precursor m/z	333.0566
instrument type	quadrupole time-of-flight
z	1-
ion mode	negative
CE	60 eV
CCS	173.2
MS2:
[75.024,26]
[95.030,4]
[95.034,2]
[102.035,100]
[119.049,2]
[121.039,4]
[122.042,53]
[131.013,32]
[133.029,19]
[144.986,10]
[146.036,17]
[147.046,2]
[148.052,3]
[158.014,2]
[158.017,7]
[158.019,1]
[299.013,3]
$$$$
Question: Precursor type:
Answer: [M-H]-
Question: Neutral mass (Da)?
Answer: 334.0633
Question: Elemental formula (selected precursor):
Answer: C15H11ClFN4O2-
Question: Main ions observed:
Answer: 299.013 C14H5ClFN4O-, 146.036 C7H4N3O-, 122.042 C7H5FN-, 102.035 C7H4N-, 95.030 C6H4F-, 75.024 C6H3-
Question: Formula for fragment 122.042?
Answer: C7H5FN-
Question: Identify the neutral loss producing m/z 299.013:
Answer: CH6O
Question: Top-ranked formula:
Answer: C15H12ClFN4O2
Question: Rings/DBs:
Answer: 11
Question: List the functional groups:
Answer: amide, benzene ring, pyridine, pyrazole, aryl fluoride, aryl chloride
Question: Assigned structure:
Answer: CN(C(=O)c1cnc2c(cnn2C)c1O)c1ccc(F)c(Cl)c1
